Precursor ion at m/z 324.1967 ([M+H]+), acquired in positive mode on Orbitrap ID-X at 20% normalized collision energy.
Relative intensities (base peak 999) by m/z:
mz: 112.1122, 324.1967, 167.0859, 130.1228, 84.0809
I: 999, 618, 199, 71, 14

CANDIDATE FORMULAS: C16H28F3NS (-0.1 ppm), C18H26FNO3 (-0.8 ppm), C21H25NO2 (+2.8 ppm), C11H26FN7OS (-2.9 ppm); 11 CHNOPSFCl formulas within 5 ppm
FORMULA: C21H25NO2
FRAGMENTS: 167.0859 C13H11+; 130.1228 C7H16NO+; 112.1122 C7H14N+
SMILES: CCN1CCCC(OC(=O)C(c2ccccc2)c2ccccc2)C1
NAME: piperidolate
